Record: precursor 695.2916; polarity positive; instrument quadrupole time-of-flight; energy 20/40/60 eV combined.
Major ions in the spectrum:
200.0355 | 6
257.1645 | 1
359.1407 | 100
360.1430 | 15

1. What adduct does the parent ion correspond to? [2M+Na]+
2. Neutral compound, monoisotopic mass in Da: 336.1508
3. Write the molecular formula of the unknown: C17H24N2O3S
4. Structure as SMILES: CC(CCS(C)(=O)=O)NC(=O)N1CCC=C(c2ccccc2)C1
5. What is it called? N-(4-methanesulfonylbutan-2-yl)-5-phenyl-1,2,3,6-tetrahydropyridine-1-carboxamide
